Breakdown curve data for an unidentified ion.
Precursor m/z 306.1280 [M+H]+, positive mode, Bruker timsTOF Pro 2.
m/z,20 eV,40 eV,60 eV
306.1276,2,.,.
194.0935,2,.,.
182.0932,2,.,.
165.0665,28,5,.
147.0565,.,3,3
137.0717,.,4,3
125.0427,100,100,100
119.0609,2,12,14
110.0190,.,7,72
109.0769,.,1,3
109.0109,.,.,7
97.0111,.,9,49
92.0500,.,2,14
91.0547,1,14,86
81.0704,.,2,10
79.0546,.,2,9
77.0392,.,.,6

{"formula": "C15H19N3O2S", "name": "N-[(5-ethylthiophen-2-yl)methyl]-3-(oxolan-3-yl)-1H-pyrazole-4-carboxamide", "smiles": "CCc1ccc(CNC(=O)c2c[nH]nc2C2CCOC2)s1"}
